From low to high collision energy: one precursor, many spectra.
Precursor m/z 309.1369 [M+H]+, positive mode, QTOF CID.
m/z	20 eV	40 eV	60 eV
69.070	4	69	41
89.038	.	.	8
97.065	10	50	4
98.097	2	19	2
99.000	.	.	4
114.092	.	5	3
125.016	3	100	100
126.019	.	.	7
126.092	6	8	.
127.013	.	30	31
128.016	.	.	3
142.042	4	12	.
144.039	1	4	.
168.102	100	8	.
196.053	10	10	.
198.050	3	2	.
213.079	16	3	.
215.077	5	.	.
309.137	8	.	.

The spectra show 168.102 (C9H14NO2+) as the strongest signal at low energy, with 125.016 (C7H6Cl+) taking its place at high energy.
fragments: 213.079 C10H14ClN2O+, 196.053 C10H11ClNO+, 168.102 C9H14NO2+, 142.042 C7H9ClN+, 125.016 C7H6Cl+, 98.097 C6H12N+, 97.065 C6H9O+, 69.070 C5H9+
formula: C16H21ClN2O2
name: N-[(2-chlorophenyl)methyl]-3-(cyclopentylformamido)propanamide
smiles: O=C(CCNC(=O)C1CCCC1)NCc1ccccc1Cl
